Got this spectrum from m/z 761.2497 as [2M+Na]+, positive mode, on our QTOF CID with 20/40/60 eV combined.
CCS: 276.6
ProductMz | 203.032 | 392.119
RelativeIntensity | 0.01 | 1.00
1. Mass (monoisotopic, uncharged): 369.1300
2. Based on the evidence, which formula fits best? C17H18F3N3O3
